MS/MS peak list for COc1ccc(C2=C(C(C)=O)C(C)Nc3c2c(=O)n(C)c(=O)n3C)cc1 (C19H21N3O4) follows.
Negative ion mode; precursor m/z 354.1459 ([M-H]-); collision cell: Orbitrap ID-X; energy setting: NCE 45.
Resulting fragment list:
**large** 204.076 [C10H10N3O2-],246.087 [C12H12N3O3-]
**medium** 41.003 [C2HO-],189.053 [C9H7N3O2-],296.102 [C16H14N3O3-]
**small** 240.101,297.122 [C17H17N2O3-],324.097 [C17H14N3O4-]
